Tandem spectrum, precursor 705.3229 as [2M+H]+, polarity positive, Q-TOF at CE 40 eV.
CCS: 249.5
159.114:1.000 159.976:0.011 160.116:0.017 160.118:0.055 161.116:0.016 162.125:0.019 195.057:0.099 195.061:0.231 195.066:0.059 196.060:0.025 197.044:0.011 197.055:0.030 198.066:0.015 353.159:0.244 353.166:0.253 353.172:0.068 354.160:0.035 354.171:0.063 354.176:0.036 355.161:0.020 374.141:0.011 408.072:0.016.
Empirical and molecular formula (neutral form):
C16H24N4O3S
Annotate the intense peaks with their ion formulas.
159.114 C7H15N2O2+
Sum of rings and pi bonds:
7
Translate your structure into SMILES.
COC(=O)N1CCCN(C(=O)Nc2nc3c(s2)CCCCC3)CC1
